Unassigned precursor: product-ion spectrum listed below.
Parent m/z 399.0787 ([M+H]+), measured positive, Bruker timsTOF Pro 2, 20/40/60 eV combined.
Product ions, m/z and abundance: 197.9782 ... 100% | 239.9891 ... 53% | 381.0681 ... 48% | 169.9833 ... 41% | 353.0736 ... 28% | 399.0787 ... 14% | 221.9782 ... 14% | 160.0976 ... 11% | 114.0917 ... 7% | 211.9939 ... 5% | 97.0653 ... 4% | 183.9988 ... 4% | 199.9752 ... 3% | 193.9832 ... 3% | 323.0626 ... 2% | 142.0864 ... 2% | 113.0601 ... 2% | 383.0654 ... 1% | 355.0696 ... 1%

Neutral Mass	398.0703
Precursor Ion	C17H20ClN2O5S+
Formula	C17H19ClN2O5S
Smiles	O=C(CC1Sc2ccc(Cl)cc2NC1=O)NCC1(C(=O)O)CCOCC1
Name	4-{[2-(6-chloro-3-oxo-3,4-dihydro-2H-1,4-benzothiazin-2-yl)acetamido]methyl}oxane-4-carboxylic acid
